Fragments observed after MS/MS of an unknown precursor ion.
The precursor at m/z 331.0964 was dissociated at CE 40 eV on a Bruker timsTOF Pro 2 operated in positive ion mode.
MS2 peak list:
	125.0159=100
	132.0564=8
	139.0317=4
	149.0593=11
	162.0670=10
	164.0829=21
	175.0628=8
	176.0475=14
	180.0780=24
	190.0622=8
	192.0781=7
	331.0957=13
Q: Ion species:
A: [M+H]+
Q: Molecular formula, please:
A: C16H15ClN4O2
Q: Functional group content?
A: amide, methoxy, benzene ring, pyridine, pyrazole, aryl chloride
Q: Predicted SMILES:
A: COc1c(C(=O)NCc2ccccc2Cl)cnc2c1cnn2C
Q: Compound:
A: N-[(2-chlorophenyl)methyl]-4-methoxy-1-methyl-1H-pyrazolo[3,4-b]pyridine-5-carboxamide
